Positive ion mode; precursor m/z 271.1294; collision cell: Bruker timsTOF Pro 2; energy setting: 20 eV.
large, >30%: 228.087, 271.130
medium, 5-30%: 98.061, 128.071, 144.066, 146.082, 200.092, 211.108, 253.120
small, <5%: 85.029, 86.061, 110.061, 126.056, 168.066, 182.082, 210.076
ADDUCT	[M+H]+
FORMULA	C12H18N2O5
SMILES	CN1CC(C(=O)N2CCOC(CC(=O)O)C2)CC1=O
NAME	2-[4-(1-methyl-5-oxopyrrolidine-3-carbonyl)morpholin-2-yl]acetic acid
